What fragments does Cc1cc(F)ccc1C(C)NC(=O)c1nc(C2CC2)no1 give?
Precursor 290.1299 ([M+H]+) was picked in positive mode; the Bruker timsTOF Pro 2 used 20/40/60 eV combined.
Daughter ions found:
91.0544  14 C7H7+
109.0452  7 C7H6F+
115.0551  26
116.0632  4
117.0708  18
133.0441  6 C9H6F+
135.0614  8 C9H8F+
137.0765  100 C9H10F+
